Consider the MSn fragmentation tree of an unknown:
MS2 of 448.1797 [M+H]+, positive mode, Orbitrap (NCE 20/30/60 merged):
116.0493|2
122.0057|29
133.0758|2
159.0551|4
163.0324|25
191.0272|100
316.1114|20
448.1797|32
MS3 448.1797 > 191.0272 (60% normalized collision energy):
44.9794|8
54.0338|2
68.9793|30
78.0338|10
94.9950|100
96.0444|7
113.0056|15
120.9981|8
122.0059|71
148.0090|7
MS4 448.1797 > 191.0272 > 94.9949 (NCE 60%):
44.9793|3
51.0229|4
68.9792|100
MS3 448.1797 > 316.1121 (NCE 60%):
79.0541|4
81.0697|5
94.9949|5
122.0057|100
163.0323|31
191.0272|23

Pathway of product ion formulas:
C24H26N5O2S+ -(C15H19N3O)-> C9H7N2OS+
Which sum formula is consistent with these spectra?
C24H25N5O2S
Structure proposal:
c1(-c2noc(CC3CCCN(C(=O)c4cc(-c5cccs5)nn4C)C3)n2)ccccc1C
